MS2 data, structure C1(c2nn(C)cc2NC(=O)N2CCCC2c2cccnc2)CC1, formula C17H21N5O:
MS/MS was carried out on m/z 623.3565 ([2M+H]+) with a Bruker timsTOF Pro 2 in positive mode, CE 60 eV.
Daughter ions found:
strong (>30%): 149.1076 164.0825
medium (5-30%): 132.0815 175.0883 312.1796
